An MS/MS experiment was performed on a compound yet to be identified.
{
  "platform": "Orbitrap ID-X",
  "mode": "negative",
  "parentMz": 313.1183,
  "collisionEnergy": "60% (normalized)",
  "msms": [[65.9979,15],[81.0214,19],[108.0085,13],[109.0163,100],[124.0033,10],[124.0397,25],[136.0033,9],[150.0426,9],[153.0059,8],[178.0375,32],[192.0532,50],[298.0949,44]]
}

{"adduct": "[M-H]-", "precursor_ion": "C17H17N2O4-", "fragments": "298.0949 C16H14N2O4-; 192.0532 C9H8N2O3-; 109.0163 C5H3NO2-", "neutral_losses": "CH3 (a methyl radical) to 298.0949", "formula": "C17H18N2O4", "smiles": "COc1c[nH]c(C(=O)N2CCOC(c3ccccc3)C2)cc1=O"}
